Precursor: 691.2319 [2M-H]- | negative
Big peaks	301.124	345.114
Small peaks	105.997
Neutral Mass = 346.1199
Formula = C14H22N2O6S
Smiles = O=C(O)C1CN(S(=O)(=O)C2CN(C(=O)C3CCCC3)C2)CCO1
Instrument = Bruker timsTOF Pro 2
Collision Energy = stepped 20/40/60 eV
Ccs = 244.6
